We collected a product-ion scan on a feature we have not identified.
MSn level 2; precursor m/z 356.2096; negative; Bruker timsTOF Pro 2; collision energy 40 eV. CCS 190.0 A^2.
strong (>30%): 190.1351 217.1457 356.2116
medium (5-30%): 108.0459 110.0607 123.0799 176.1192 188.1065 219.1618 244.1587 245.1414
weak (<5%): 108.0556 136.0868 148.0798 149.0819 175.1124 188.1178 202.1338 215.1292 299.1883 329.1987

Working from [M-H]-: M = 356.2096 + 1.0073 = 357.2169 Da.
Only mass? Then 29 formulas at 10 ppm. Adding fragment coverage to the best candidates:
C19H27N5O2 +1.1 ppm, 100%
C17H32N3O3P -3.5 ppm, 100%
C17H26F3N5 +8.0 ppm, 100%
Although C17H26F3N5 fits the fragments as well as C19H27N5O2 does, the formula is C19H27N5O2 (+1.1 ppm, RDBE 9).
Fragments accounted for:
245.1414 C13H17N4O-, loss of C6H9NO
244.1587 C13H18N5-, loss of C6H8O2
219.1618 C12H19N4-, loss of C7H7NO2
217.1457 C12H17N4-, loss of C7H9NO2
190.1351 C11H16N3-, loss of C8H10N2O2
188.1065 C12H14NO-, loss of C7H12N4O
176.1192 C10H14N3-, loss of C9H12N2O2
123.0799 C8H11O-, loss of C11H15N5O
110.0607 C6H8NO-, loss of C13H18N4O
So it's CC(C)c1n[nH]c(C2CN(C(=O)C3(C#N)CCOCC3)CC2C2CC2)n1, which fits C19H27N5O2.
